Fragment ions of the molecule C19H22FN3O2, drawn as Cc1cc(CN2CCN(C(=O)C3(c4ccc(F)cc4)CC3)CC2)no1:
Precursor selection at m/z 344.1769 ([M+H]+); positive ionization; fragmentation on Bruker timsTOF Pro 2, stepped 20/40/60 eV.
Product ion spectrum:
Tall (over 30%) | 115.055 [C9H7+]; 135.061 [C9H8F+]; 344.177 [C19H23FN3O2+]
Medium (5 to 30%) | 109.045 [C7H6F+]; 133.045 [C9H6F+]; 163.056 [C10H8FO+]; 261.140 [C15H18FN2O+]
Short (up to 5%) | 206.098 [C12H13FNO+]
CCS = 183.6
